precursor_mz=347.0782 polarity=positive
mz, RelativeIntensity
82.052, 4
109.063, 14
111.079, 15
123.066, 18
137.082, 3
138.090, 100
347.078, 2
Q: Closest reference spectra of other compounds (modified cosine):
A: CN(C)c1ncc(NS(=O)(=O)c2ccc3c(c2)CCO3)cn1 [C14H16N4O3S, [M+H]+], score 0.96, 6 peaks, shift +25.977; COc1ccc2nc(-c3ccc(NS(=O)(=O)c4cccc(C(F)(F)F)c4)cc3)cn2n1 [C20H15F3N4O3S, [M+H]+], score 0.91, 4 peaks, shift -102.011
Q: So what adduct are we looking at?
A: [M+H]+
Q: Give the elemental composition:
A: C13H13F3N4O2S
Q: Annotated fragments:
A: 138.090 C6H10N4+; 123.066 C5H7N4+; 109.063 C5H7N3+
Q: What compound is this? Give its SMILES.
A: CN(C)c1ncc(NS(=O)(=O)c2cccc(C(F)(F)F)c2)cn1
Q: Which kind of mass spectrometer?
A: Orbitrap ID-X
Q: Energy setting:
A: NCE 45
